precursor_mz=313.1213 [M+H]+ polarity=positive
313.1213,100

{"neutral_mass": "312.1142", "candidate_formulas": "C17H17ClN4 (-0.5 ppm), C11H21FN2O5S (-4.8 ppm), C7H17F5N6S (-4.9 ppm); 25 CHNOPSFCl formulas within 5 ppm", "formula": "C17H17ClN4", "instrument": "Orbitrap ID-X", "collision_energy": "NCE 20"}
